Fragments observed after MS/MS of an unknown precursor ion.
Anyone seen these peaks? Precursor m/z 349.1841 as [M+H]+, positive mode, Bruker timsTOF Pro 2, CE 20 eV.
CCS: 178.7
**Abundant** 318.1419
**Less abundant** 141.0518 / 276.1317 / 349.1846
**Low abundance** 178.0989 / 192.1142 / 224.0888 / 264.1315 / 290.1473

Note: [M+H]+ assumed; M = 349.1841 - 1.0073 = 348.1768 Da.
Accurate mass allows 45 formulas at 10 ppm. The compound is C18H22F2N4O (+1.9 ppm, 9 rings plus double bonds).
Peak-by-peak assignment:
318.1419 C17H18F2N3O+, loss of methylamine (CH5N)
290.1473 C16H18F2N3+, loss of C2H5NO
276.1317 C15H16F2N3+, loss of C3H7NO
264.1315 C14H16F2N3+, loss of C4H7NO
224.0888 C12H12F2NO+, loss of C6H11N3
141.0518 C8H7F2+, loss of C10H16N4O
Conclusion: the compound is CN1C(=O)CCC(NCCc2ccc(F)cc2F)C1c1ccnn1C, formula C18H22F2N4O.
